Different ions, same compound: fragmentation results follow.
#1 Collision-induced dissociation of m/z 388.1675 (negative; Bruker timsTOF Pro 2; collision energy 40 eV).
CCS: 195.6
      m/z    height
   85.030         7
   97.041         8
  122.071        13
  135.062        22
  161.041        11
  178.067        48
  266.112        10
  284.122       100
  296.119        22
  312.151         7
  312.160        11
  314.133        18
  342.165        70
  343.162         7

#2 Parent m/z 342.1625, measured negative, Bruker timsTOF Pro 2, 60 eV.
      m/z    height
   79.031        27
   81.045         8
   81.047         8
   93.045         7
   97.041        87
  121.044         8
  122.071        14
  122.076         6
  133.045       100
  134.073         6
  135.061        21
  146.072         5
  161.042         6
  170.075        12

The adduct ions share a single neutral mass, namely 343.1693 from 388.1675 as [M+HCOO]-; 343.1698 from 342.1625 as [M-H]-.
1. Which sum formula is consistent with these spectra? C19H22FN3O2
2. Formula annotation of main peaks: from the [M-H]- precursor, 135.061 C9H8F-, 133.045 C9H6F-, 122.071 C6H8N3-, 97.041 C4H5N2O-, 79.031 C4H3N2-
3. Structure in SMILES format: CCn1ccnc1C1OCCC1NC(=O)C1CC1c1ccc(F)cc1
4. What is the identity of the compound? (1R,2R)-N-[(2S,3S)-2-(1-ethyl-1H-imidazol-2-yl)oxolan-3-yl]-2-(4-fluorophenyl)cyclopropane-1-carboxamide
